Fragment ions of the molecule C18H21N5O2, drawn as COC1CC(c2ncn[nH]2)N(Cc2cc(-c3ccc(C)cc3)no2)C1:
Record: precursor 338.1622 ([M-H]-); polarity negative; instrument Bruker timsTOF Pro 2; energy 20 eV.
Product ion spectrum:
167.094 100 C7H11N4O-
338.163 100 C18H20N5O2-
221.104 41
189.078 35 C9H9N4O-
179.094 27 C8H11N4O-
206.081 8
147.067 7 C7H7N4-
135.067 5 C6H7N4-
94.041 5 C4H4N3-
145.052 4 C7H5N4-
CCS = 189.1
